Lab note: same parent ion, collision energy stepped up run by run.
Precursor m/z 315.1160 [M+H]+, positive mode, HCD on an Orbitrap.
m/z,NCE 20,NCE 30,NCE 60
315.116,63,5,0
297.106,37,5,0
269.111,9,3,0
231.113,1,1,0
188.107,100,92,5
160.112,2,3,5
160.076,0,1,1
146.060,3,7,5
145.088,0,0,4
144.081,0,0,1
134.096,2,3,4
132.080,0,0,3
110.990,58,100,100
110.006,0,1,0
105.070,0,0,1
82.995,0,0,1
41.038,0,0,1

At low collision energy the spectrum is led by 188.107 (C12H14NO+); at high energy, 110.990 (C5H3OS+) takes over.
{"fragments": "297.106 C17H17N2OS+, 188.107 C12H14NO+, 110.990 C5H3OS+", "formula": "C17H18N2O2S", "smiles": "Cc1cc(C)cc(N2CCC(NC(=O)c3cccs3)C2=O)c1", "name": "N-[1-(3,5-dimethylphenyl)-2-oxopyrrolidin-3-yl]thiophene-2-carboxamide"}
